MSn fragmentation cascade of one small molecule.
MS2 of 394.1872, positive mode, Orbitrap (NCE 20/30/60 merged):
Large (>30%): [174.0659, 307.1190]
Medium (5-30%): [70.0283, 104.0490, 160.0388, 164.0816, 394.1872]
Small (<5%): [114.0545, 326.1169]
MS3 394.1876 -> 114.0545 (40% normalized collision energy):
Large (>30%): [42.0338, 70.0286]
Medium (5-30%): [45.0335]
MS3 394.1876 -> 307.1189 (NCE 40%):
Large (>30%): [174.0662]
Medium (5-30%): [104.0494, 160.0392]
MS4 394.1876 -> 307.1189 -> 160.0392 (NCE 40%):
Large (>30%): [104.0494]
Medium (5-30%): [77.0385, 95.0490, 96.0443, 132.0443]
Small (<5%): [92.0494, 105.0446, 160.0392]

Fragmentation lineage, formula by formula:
C21H24N5O3+ -(C16H16N4O)-> C5H8NO2+
C21H24N5O3+ -(C4H9NO)-> C17H15N4O2+ -(C8H9N3)-> C9H6NO2+
{"adduct": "[M+H]+", "formula": "C21H23N5O3", "smiles": "Cc1c(NC(=O)c2cnc3c(c2)c(C)nn3C)cccc1C(=O)N1CCOCC1"}
